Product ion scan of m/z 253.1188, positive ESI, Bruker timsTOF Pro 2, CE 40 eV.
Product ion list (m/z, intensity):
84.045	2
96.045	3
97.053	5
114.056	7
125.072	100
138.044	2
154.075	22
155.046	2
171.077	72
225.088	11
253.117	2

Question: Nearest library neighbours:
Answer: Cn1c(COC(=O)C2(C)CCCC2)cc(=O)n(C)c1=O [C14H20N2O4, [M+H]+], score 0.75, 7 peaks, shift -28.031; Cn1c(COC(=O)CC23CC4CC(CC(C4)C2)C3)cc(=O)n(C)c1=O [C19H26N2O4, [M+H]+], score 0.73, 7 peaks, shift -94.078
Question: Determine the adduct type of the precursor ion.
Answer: [M+H]+
Question: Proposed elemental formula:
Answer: C12H16N2O4
Question: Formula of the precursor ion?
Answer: C12H17N2O4+
Question: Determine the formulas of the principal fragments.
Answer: 171.077 C7H11N2O3+; 154.075 C7H10N2O2+; 125.072 C6H9N2O+
Question: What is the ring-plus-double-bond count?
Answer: 6
Question: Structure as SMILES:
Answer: Cn1c(COC(=O)C2CCC2)cc(=O)n(C)c1=O
